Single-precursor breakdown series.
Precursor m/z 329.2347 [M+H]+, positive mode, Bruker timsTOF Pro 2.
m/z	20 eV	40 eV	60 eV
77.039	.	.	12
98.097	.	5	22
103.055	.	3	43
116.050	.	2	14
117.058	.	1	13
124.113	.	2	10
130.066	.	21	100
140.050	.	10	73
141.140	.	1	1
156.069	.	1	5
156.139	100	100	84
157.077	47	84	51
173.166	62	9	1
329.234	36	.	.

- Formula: C19H28N4O
- Structure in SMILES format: N(Cc1c[nH]nc1-c1ccccc1)CC1CCN(CCOC)CC1
